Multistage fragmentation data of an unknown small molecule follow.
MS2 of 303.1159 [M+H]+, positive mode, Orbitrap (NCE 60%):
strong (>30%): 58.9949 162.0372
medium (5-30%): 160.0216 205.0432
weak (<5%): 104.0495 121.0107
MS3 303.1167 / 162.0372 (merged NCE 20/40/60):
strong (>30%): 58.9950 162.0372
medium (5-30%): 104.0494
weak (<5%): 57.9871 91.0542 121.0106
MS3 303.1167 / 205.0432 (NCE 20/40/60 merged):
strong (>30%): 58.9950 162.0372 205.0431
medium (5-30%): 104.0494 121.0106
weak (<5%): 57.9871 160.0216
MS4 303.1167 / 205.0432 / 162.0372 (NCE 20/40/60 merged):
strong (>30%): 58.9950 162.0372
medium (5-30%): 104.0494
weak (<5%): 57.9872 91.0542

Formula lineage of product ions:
C16H19N2O2S+, minus C7H11NO2 gives C9H8NS+
C16H19N2O2S+, minus C6H10O gives C10H9N2OS+, minus CHNO gives C9H8NS+
Formula	C16H18N2O2S
Smiles	CC1(NC(=O)c2cnc(-c3ccccc3)s2)CCOCC1
